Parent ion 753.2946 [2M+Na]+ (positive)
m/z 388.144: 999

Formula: C21H20FN3O2
Instrument: Bruker timsTOF Pro 2
Collision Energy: 40 eV
Ccs: 266.7
